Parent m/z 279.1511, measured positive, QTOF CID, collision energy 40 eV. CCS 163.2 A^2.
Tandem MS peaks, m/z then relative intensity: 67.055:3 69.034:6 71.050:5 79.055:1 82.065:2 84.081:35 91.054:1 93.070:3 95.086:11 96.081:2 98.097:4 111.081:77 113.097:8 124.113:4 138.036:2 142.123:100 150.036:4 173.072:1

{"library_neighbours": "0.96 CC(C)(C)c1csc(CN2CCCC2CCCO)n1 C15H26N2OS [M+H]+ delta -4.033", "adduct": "[M+H]+", "neutral_mass": "278.1431", "candidate_formulas": "C17H23ClO (+0.3 ppm), C15H19FN2O2 (+2.8 ppm), C12H23FN2O2S (-9.4 ppm); 14 CHNOPSFCl formulas within 10 ppm", "formula": "C15H19FN2O2", "groups": "alcohol; tertiary amine; benzene ring; pyrrolidine; aryl fluoride", "smiles": "OCCCC1CCCN1Cc1nc2ccc(F)cc2o1", "name": "3-{1-[(6-fluoro-1,3-benzoxazol-2-yl)methyl]pyrrolidin-2-yl}propan-1-ol"}
